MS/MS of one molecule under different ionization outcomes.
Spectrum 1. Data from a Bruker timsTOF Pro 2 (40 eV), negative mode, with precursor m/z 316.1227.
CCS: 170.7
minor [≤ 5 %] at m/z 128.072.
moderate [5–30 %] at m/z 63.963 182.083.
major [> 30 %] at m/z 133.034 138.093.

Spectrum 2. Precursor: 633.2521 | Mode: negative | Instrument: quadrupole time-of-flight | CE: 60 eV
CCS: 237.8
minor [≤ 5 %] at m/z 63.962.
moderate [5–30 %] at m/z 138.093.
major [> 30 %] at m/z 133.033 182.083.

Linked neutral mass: 317.1300 from 316.1227 as [M-H]-; 317.1297 from 633.2521 as [2M-H]-
formula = C14H23NO5S
fragments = from the [2M-H]- precursor, 182.083 C9H12NO3-, 138.093 C8H12NO-, 133.033 C5H9O2S-, 63.962 O2S-
smiles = O=S(=O)(CCC(=O)N1CCCC(C(=O)O)C1)C1CCCC1
